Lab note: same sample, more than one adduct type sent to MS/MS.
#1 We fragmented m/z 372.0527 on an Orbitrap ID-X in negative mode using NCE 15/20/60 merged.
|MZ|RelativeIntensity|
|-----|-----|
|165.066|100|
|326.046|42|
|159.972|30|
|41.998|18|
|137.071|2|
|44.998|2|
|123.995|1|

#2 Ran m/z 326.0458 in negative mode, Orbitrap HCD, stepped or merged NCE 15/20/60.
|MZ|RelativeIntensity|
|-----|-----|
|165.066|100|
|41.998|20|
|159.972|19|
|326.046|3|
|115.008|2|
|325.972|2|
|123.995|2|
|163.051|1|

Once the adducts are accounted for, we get 327.0545 from 372.0527 as [M+HCOO]-; 327.0531 from 326.0458 as [M-H]-.
{"formula": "C14H15Cl2N3O2", "fragments": "from the [M-H]- precursor, 165.066 C8H9N2O2-; 159.972 C6H4Cl2N-; 41.998 CNO-", "smiles": "C(NC(=O)Nc1ccc(Cl)c(Cl)c1)C(O)c1cccn1C"}
